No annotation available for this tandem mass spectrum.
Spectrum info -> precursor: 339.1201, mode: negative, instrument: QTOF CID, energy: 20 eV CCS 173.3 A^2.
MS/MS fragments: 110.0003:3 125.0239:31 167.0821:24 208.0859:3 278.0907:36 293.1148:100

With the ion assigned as [M+HCOO]-, the free molecule has mass 339.1201 - 44.9982 = 294.1219.
Accurate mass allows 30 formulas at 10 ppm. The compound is C14H18N2O5 (+1.1 ppm, 7 rings plus double bonds).
Fragment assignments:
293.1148 C14H17N2O5-, loss of formic acid from the adduct (CH2O2)
278.0907 C13H14N2O5-, loss of C2H5O2
167.0821 C8H11N2O2-, loss of C7H8O5
125.0239 C6H5O3-, loss of C9H14N2O4
110.0003 C5H2O3-, loss of C10H17N2O4
Candidate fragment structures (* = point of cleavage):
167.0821 *C(=O)N1CCCCC1C(=O)NC
125.0239 *c1cc(=O)c(OC)co1
110.0003 *Oc1coc(*)cc1=O
It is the C14H18N2O5 compound drawn as c1(OC)coc(C(=O)N2CCCCC2C(=O)NC)cc1=O.
Stereoisomers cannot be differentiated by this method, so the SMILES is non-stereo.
